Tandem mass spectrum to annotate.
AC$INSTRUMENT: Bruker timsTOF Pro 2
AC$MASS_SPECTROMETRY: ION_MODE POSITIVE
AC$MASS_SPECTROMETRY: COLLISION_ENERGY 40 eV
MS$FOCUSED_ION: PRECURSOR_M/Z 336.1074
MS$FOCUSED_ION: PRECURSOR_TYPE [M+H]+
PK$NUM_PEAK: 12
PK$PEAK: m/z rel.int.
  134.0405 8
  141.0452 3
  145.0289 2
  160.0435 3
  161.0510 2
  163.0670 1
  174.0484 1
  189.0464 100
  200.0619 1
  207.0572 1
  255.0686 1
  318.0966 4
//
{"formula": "C15H12F3N5O", "smiles": "O=C(Nc1cnn(CC(F)F)c1)c1ccn(-c2ccccc2F)n1"}
